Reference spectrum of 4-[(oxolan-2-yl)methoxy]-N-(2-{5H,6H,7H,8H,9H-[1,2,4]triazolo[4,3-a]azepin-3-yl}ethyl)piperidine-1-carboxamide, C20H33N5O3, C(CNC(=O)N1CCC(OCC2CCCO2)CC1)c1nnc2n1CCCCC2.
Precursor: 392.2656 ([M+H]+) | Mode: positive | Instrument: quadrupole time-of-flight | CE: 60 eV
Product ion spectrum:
mass = 84.082 ab = 5 annotation = C5H10N+
mass = 108.056 ab = 7 annotation = C5H6N3+
mass = 109.064 ab = 11 annotation = C7H9O+
mass = 122.072 ab = 23 annotation = C6H8N3+
mass = 136.088 ab = 5 annotation = C7H10N3+
mass = 151.062 ab = 3 annotation = C6H7N4O+
mass = 151.111 ab = 6 annotation = C10H15O+
mass = 152.070 ab = 3 annotation = C8H10NO2+
mass = 164.119 ab = 49 annotation = C9H14N3+
mass = 165.078 ab = 6 annotation = C7H9N4O+
mass = 207.125 ab = 100 annotation = C10H15N4O+
